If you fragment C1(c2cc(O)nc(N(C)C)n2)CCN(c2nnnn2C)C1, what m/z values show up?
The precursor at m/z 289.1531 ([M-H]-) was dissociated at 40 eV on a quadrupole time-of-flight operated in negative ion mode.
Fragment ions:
LARGE (>30%): 205.109 [C10H13N4O-] 164.083 [C8H10N3O-]. MEDIUM (5-30%): 232.118 205.105 92.051. SMALL (<5%): 203.092 178.098 [C9H12N3O-].
Ion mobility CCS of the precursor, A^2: 174.4
